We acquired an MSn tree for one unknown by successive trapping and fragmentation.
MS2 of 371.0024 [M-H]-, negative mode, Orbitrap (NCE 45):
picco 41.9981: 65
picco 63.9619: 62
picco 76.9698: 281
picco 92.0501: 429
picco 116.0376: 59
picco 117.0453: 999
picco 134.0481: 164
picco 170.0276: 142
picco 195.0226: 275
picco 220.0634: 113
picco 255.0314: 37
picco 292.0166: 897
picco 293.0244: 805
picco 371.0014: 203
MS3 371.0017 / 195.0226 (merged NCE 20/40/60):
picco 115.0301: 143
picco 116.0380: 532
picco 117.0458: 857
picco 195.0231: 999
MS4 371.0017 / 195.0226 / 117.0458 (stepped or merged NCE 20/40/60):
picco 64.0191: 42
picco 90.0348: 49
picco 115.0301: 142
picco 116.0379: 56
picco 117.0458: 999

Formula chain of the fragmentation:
C15H13Cl2N2O3S-, minus C7H6Cl2O gives C8H7N2O2S-, minus CH2O2S gives C7H5N2-
- What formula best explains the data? C15H14Cl2N2O3S
- Identify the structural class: Benzenoids > Benzene and substituted derivatives > Benzoic acids and derivatives
- Structure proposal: Clc1ccc(CNC(=O)c2ccc(NS(C)(=O)=O)cc2)c(Cl)c1
